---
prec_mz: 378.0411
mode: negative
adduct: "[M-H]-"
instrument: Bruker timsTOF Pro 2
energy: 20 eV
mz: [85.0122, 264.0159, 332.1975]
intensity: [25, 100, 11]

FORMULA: C13H13ClF3N5OS
GROUPS: amide; pyridine; trifluoromethyl; aryl chloride
SMILES: CCc1nnsc1C(=O)NCCNc1ncc(C(F)(F)F)cc1Cl
NAME: N-(2-{[3-chloro-5-(trifluoromethyl)pyridin-2-yl]amino}ethyl)-4-ethyl-1,2,3-thiadiazole-5-carboxamide
